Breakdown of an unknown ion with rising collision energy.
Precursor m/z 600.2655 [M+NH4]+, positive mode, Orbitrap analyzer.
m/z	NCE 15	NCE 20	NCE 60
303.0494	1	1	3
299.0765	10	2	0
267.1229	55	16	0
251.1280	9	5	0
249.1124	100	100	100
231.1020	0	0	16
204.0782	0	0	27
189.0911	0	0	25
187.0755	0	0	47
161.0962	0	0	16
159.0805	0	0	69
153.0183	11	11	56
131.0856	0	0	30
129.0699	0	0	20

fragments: 267.1229 C14H19O5+; 249.1124 C14H17O4+; 231.1020 C14H15O3+; 204.0782 C12H12O3+; 189.0911 C12H13O2+; 187.0755 C12H11O2+; 159.0805 C11H11O+
formula: C28H38O13
class: Lignan glycosides
smiles: COc1cc(C2c3c(cc(OC)c(O)c3OC)CC(CO)C2COC2OC(CO)C(O)C(O)C2O)cc(OC)c1O
name: (-)-Lyoniresinol 9'-O-glucoside
reported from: Acanthus ilicifolius, Cordiera sessilis, Chaenomeles sinensis and 2 more
